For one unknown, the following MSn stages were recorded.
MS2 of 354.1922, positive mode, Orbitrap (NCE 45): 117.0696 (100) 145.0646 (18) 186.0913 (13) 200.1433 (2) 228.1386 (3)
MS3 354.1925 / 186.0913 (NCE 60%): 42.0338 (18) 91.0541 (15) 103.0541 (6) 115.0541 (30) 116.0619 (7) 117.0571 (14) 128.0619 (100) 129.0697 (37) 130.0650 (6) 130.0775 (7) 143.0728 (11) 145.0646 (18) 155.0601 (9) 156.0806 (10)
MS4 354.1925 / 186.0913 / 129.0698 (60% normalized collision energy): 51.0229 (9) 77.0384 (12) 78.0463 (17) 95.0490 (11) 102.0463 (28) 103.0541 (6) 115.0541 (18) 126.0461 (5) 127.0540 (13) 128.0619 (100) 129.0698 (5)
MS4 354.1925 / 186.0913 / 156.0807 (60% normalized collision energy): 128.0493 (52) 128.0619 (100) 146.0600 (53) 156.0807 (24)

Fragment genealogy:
C19H24N5O2+, minus C7H12N4O gives C12H12NO+, minus C2H3NO gives C10H9+
C19H24N5O2+, minus C7H12N4O gives C12H12NO+, minus CH2O gives C11H10N+
Fragmented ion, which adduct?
[M+H]+
Molecular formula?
C19H23N5O2
What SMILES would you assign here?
NC(=O)c1ncn(C2CCN(C(=O)C3(c4ccccc4)CC3)CC2)c1N
